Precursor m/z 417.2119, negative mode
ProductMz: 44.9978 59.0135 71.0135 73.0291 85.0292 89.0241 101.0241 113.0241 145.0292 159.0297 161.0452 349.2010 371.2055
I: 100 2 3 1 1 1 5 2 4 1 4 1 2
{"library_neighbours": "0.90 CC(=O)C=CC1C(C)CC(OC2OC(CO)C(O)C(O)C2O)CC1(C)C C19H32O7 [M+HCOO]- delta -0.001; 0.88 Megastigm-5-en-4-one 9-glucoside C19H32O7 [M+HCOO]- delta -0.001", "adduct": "[M+HCOO]-", "formula": "C19H32O7", "diagnostic_ions": "113.0241 = hexuronic-acid or hexose ring fragment", "rdbe": "4", "class": "Fatty acyl glycosides", "np_class": "Terpenoids > Apocarotenoids > Apocarotenoids(ε-)", "smiles": "OC1C(CO)OC(OC(C)CCC2C(C)=CC(=O)CC2(C)C)C(O)C1O", "name": "3,5,5-Trimethyl-4-[3-(beta-D-glucopyranosyloxy)butyl]-2-cyclohexene-1-one", "reported_from": "Epimedium sagittatum, Epimedium grandiflorum", "instrument": "Orbitrap ID-X", "collision_energy": "30% (normalized)"}
